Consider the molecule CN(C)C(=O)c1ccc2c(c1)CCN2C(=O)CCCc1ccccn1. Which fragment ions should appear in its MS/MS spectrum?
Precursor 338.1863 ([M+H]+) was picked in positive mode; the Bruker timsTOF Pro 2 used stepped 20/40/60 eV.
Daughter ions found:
* 78.0342, 3 C5H4N+
* 92.0498, 15 C6H6N+
* 118.0655, 2 C8H8N+
* 120.0813, 95 C8H10N+
* 146.0604, 5 C9H8NO+
* 148.0764, 100 C9H10NO+
* 191.1183, 4 C11H15N2O+
* 338.1870, 15 C20H24N3O2+
Ion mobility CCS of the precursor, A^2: 191.0
